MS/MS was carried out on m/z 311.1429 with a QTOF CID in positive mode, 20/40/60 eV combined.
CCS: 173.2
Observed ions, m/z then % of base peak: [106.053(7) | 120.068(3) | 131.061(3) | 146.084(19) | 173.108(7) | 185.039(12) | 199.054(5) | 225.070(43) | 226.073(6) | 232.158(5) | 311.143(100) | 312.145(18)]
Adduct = [M+H]+
Formula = C15H22N2O3S
Smiles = CS(=O)(=O)c1ccc(N2CCCC2C2CCCOC2)nc1
